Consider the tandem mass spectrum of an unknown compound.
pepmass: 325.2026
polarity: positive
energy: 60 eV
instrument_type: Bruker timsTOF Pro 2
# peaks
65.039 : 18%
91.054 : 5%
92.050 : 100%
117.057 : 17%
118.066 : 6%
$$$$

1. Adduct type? [M+H]+
2. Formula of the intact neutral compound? C19H24N4O
3. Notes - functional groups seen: amide; tertiary amine; pyridine
4. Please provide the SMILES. CN(C)CCN(Cc1cccnc1)C(=O)C1CC1c1cccnc1
